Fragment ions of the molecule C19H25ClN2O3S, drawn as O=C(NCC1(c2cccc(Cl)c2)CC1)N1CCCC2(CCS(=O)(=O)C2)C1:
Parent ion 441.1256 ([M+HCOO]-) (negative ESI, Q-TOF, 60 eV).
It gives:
MAJOR (above 30% of base peak):
63.9625 [O2S-]; 142.0330 [C6H8NOS-]; 160.0443 [C6H10NO2S-]; 188.0746 [C8H14NO2S-]
MODERATE (5-30%):
93.0025 [C2H5O2S-]; 150.0137; 170.0614 [C11H8NO-]; 191.0128; 206.0374 [C11H9ClNO-]; 207.0393
MINOR (below 5%):
144.0824 [C10H10N-]
CCS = 199.3
